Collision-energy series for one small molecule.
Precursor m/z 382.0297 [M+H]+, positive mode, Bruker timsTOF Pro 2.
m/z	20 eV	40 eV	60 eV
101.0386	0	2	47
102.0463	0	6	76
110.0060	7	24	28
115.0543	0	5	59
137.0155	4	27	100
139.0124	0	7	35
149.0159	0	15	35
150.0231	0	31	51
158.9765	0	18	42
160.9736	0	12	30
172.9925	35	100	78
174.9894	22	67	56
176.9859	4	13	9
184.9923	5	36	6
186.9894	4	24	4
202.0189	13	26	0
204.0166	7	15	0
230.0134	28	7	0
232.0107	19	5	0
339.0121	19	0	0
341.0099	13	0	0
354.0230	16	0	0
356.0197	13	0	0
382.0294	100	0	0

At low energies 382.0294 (C15H14Cl2N5OS+) dominates the spectrum; 137.0155 (C8H6Cl+) does so at high energies.
Candidate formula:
C15H13Cl2N5OS
Compound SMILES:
O=C(Cn1nnc(-c2cccs2)n1)NCCc1ccc(Cl)cc1Cl
